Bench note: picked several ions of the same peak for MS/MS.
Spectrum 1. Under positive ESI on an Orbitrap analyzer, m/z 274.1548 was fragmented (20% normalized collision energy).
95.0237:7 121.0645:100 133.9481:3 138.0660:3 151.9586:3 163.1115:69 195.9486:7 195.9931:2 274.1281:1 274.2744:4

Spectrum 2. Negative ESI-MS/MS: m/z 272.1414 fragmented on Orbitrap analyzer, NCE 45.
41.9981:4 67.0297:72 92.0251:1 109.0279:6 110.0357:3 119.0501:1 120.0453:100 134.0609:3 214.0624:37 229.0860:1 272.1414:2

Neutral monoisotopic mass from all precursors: 273.1475 from 274.1548 as [M+H]+; 273.1487 from 272.1414 as [M-H]-.
1. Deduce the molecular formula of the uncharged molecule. C15H19N3O2
2. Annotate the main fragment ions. from the [M+H]+ precursor, 163.1115 C11H15O+, 121.0645 C8H9O+, 95.0237 C4H3N2O+
3. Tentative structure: CC(C)Oc1ccc(C(C)NC(=O)c2cn[nH]c2)cc1
